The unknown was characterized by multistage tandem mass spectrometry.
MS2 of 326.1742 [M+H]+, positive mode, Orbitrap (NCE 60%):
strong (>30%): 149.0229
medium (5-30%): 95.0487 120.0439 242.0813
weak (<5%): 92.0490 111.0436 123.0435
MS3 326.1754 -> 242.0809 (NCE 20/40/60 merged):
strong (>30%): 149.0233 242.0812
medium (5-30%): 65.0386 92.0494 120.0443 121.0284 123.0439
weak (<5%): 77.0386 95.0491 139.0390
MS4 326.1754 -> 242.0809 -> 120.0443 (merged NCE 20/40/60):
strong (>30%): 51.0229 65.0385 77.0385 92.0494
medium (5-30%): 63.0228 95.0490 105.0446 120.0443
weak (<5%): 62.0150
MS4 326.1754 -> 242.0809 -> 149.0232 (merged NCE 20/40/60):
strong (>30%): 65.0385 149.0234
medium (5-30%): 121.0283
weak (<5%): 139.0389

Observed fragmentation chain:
C20H24NO3+ -(C6H12)-> C14H12NO3+ -(C7H6O2)-> C7H6NO+
C20H24NO3+ -(C6H12)-> C14H12NO3+ -(C6H7N)-> C8H5O3+
formula	C20H23NO3
smiles	CC(C)c1cccc(C(C)C)c1NC(=O)c1ccc2c(c1)OCO2
